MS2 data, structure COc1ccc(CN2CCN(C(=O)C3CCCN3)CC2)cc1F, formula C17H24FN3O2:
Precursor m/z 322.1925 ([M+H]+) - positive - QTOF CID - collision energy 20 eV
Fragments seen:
70.0658 ; intensité 7 C4H8N+ | 139.0560 ; intensité 76 C8H8FO+ | 182.1291 ; intensité 4 C9H16N3O+ | 208.1145 ; intensité 25 C12H15FNO+ | 225.1407 ; intensité 37 C12H18FN2O+ |
322.1931 ; intensité 100 C17H25FN3O2+
Collision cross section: 182.9
